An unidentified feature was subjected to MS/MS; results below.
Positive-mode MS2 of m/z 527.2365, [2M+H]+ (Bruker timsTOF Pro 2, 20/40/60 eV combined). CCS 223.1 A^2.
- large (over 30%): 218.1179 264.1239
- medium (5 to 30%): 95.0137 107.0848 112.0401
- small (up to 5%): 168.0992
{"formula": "C14H17NO4", "smiles": "O=C(O)C1CC2CCCCC2N1C(=O)c1ccco1"}
